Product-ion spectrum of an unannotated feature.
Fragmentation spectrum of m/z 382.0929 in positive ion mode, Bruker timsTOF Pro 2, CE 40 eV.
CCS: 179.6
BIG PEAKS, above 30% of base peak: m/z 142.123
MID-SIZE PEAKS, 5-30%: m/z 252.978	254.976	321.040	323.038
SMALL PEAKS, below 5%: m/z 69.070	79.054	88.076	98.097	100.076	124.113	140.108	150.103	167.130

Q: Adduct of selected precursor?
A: [M+H]+
Q: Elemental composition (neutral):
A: C17H21BrFN3O
Q: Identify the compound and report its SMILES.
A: OCCN1CCC(CNc2ccc3cc(Br)c(F)cc3n2)CC1
